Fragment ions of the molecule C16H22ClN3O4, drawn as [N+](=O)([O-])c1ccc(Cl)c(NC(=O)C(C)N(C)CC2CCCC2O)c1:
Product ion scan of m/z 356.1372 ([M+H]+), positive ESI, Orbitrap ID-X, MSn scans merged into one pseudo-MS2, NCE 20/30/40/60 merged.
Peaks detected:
strong: m/z 58.0650	81.0698	156.1383	356.1367
medium: m/z 72.0806	79.0541	138.1278	270.0642
